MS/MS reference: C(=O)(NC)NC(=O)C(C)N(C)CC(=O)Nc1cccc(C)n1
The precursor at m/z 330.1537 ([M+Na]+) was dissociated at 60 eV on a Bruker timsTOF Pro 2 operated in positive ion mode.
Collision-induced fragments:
• 70.066 | 18 C4H8N+
• 78.033 | 3 C5H4N+
• 92.051 | 17 C6H6N+
• 94.066 | 5 C6H8N+
• 98.061 | 19 C5H8NO+
• 106.066 | 17
• 109.077 | 22 C6H9N2+
• 121.077 | 49 C7H9N2+
• 135.057 | 8 C7H7N2O+
• 135.092 | 40
• 147.093 | 4
• 149.072 | 100 C8H9N2O+
CCS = 175.1
